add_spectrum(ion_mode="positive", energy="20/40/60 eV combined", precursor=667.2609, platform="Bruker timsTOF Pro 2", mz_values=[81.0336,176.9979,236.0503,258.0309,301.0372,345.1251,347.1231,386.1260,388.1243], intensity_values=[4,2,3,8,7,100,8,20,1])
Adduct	[2M+Na]+
Formula	C16H22N2O3S
Smiles	c1cccc2c1N(C(=O)CC1CCS(=O)(=O)C1)CCN2CC
